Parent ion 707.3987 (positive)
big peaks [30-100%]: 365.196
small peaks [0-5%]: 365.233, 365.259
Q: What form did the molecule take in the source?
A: [2M+Na]+
Q: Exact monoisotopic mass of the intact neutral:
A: 342.2056
Q: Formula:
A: C19H26N4O2
Q: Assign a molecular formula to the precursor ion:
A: C38H52N8NaO4+
Q: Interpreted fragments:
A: 365.196 C19H26N4NaO2+
Q: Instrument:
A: Bruker timsTOF Pro 2
Q: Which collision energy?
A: stepped 20/40/60 eV
Q: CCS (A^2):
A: 275.1
